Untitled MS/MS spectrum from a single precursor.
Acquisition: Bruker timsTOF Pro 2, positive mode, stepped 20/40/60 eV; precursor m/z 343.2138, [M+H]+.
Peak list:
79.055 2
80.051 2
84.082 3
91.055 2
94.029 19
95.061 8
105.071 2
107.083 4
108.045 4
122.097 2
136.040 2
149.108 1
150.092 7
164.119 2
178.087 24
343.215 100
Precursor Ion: C19H27N4O2+
Formula: C19H26N4O2
Rdbe: 9
Name: 4-{3-[(1-methyl-1H-pyrazol-4-yl)methyl]pyrrolidine-1-carbonyl}-6-(2-methylpropyl)pyridin-2-ol
Smiles: CC(C)Cc1cc(C(=O)N2CCC(Cc3cnn(C)c3)C2)cc(O)n1
